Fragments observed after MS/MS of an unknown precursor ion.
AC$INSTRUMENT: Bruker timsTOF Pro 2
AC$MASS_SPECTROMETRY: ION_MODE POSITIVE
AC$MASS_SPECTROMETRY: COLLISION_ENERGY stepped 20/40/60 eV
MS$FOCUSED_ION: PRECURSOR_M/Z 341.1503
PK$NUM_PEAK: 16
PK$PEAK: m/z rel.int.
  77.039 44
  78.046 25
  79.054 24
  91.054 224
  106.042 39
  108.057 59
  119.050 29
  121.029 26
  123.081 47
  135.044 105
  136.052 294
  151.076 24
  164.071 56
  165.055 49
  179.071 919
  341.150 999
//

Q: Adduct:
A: [M+H]+
Q: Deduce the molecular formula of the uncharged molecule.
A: C19H20N2O4
Q: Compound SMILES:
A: COc1ccc(C(=O)Nc2ccc3c(c2)CCNC3=O)c(C)c1OC
